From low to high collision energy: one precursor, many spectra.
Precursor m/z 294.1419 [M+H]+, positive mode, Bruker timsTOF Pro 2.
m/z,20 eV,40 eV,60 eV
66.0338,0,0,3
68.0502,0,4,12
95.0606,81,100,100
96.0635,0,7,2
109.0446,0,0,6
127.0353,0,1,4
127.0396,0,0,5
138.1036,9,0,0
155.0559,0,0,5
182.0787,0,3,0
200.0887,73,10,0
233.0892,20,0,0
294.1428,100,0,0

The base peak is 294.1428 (C15H18F2N3O+) when the collision energy is low and 95.0606 (C5H7N2+) when it is high.
Fragments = 233.0892 C13H11F2N2+, 200.0887 C10H12F2NO+, 95.0606 C5H7N2+, 68.0502 C4H6N+
Formula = C15H17F2N3O
Smiles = Cc1c[nH]nc1CN1CCOC(c2ccc(F)c(F)c2)C1
Name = 2-(3,4-difluorophenyl)-4-[(4-methyl-1H-pyrazol-3-yl)methyl]morpholine
